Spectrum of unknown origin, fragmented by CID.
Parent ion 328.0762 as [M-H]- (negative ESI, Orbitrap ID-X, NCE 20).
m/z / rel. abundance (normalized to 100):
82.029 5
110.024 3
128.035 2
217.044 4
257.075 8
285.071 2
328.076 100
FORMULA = C16H15N3O3S
SMILES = Cc1csc(-c2cccc(C(=O)NC3CCC(=O)NC3=O)c2)n1
